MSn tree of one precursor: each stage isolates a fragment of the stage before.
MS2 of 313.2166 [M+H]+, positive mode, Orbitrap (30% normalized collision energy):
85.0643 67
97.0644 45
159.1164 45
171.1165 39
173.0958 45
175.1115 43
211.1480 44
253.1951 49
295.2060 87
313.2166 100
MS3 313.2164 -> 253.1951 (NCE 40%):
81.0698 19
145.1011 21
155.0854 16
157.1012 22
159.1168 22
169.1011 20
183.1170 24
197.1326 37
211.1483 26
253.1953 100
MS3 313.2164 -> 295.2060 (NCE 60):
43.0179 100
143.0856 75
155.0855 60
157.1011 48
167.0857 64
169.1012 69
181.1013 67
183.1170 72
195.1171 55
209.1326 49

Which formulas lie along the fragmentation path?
C21H29O2+ -(C2H4O2)-> C19H25+
C21H29O2+ -(H2O)-> C21H27O+
Formula: C21H28O2
Smiles: C12=CC(=O)CCC1(C)C1CCC3(C)C(C(C)=O)CCC3C1C=C2
Name: Pregna-4,6-diene-3,20-dione
